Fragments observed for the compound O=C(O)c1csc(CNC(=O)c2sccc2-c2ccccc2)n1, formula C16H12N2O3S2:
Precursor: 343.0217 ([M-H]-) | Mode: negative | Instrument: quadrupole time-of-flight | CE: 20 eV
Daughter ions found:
- tall (above 30% of base peak): 299.032 [C15H11N2OS2-], 265.045
- medium (5-30%): 258.005, 239.066, 271.037 [C14H11N2S2-], 166.067
- short (below 5%): 226.033
